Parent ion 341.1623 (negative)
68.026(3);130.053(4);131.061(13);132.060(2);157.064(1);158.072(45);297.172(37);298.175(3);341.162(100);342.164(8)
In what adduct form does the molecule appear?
[M-H]-
Monoisotopic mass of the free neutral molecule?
342.1692
Possible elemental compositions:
C18H22N4O3 (+1.1 ppm), C14H27FO8 (+1.7 ppm), C18H30O2S2 (+2.5 ppm), C13H28F2N4S2 (-8.1 ppm), C10H23FN6O6 (+9.5 ppm); 49 CHNOPSFCl formulas within 10 ppm
Molecular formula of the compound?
C18H22N4O3
Best-matching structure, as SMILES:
Cc1cc(-n2cncn2)ccc1C(=O)N1CCCCC1CCC(=O)O
MS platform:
Bruker timsTOF Pro 2
Energy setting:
20/40/60 eV combined
CCS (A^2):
189.9
